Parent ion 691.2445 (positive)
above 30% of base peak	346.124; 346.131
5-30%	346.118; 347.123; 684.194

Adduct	[2M+H]+
Neutral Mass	345.1176
Formula	C19H17F2NO3
Rdbe	11
Instrument	Bruker timsTOF Pro 2
Collision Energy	20 eV
Ccs	235.3
